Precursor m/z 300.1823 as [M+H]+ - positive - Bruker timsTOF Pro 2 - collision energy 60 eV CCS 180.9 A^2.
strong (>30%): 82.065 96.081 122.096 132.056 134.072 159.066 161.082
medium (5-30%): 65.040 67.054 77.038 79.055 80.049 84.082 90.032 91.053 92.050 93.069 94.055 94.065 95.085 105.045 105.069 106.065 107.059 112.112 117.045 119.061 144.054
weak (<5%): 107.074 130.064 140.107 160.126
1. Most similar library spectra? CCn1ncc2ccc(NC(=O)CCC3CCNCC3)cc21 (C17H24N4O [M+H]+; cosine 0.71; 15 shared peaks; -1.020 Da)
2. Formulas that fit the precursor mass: C16H21N5O (+1.4 ppm), C10H23F2N5O3 (-6.3 ppm), C11H27FN3O3P (-8.0 ppm), C13H25N5OS (-9.9 ppm); 17 CHNOPSFCl formulas within 10 ppm
3. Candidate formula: C16H21N5O
4. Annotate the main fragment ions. 161.082 C8H9N4+, 159.066 C8H7N4+, 122.096 C8H12N+
5. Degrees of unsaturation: 9
6. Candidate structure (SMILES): O=C(CCC1CCNCC1)Nc1ccc(-c2ncn[nH]2)cc1
